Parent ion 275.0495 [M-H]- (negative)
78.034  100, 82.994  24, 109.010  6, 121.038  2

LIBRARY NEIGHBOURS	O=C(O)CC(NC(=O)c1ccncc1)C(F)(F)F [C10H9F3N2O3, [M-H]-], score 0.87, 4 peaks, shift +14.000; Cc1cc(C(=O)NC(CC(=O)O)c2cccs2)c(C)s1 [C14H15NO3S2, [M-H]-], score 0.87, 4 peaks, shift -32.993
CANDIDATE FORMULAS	C13H12N2O3S (-0.3 ppm), C7H15Cl2FN4O2 (+4.2 ppm), C9H8N8OS (+9.4 ppm); 47 CHNOPSFCl formulas within 10 ppm
FORMULA	C13H12N2O3S
SMILES	O=C(O)CC(NC(=O)c1cccnc1)c1cccs1
NAME	3-[(pyridin-3-yl)formamido]-3-(thiophen-2-yl)propanoic acid
INSTRUMENT	Bruker timsTOF Pro 2
COLLISION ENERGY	60 eV
CCS	173.4
